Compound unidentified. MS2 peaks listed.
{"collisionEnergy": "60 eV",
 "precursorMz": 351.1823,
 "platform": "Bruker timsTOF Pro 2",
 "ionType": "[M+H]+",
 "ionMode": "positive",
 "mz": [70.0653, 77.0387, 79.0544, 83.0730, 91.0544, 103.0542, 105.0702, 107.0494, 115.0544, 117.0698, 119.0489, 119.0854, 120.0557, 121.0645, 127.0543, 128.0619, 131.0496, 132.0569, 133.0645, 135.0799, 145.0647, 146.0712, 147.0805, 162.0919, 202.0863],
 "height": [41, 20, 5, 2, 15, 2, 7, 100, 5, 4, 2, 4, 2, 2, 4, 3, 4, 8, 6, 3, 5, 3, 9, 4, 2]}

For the [M+H]+ case the neutral comes to 351.1823 - 1.0073 = 350.1750 Da.
Entry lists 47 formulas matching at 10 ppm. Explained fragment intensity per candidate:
C17H23FN4O3 -1.1 ppm, 100%
C20H22N4O2 +2.1 ppm, 100%
C17H26N4O2S -7.5 ppm, 100%
Candidate C20H22N4O2 preferred (+2.1 ppm, RDBE 12); candidates such as C17H23FN4O3 achieve the same coverage only with more heteroatom kinds.
Annotated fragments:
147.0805 C10H11O+, loss of C10H12N4O
107.0494 C7H7O+, loss of C13H16N4O
91.0544 C7H7+, loss of C13H16N4O2; benzyl/tropylium
77.0387 C6H5+, loss of C14H18N4O2; phenyl
70.0653 C4H8N+, loss of C16H15N3O2; pyrrolinium (proline/pyrrolidine immonium)
Proposed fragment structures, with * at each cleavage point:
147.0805 *CC(*)c1ccc(OCC)cc1
107.0494 *COc1ccc(*)cc1
77.0387 *c1ccc(*)cc1
70.0653 *C1CCCN1*
Assigned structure CCOc1ccc(C2CCCN2C(=O)Cn2nnc3ccccc32)cc1; molecular formula C20H22N4O2.
